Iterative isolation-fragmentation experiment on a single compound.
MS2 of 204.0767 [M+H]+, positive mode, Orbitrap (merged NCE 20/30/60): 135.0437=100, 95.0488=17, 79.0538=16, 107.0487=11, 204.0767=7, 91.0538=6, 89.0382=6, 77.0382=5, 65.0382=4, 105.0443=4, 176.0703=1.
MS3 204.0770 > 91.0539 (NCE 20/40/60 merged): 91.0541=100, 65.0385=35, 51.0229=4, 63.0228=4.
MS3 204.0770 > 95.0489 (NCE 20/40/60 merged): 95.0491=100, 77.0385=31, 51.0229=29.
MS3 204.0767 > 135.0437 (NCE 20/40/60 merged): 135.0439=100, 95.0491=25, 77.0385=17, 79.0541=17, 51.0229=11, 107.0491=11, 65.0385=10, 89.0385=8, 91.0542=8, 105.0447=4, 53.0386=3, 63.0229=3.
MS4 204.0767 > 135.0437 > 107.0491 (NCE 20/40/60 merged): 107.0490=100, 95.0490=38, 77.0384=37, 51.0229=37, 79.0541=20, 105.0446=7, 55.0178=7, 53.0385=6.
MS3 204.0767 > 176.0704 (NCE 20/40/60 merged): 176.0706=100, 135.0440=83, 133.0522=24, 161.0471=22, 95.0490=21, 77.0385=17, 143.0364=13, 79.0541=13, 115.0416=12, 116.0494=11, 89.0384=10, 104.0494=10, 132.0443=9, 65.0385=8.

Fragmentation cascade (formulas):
C10H10N3O2+ -(C3H3N3O2)-> C7H7+
C10H10N3O2+ -(C4H3N3O)-> C6H7O+
C10H10N3O2+ -(C2H3N3)-> C8H7O2+ -(CO)-> C7H7O+
C10H10N3O2+ -(N2)-> C10H10NO2+
FORMULA: C10H9N3O2
SMILES: n1nccn1Cc1cccc(C(=O)O)c1
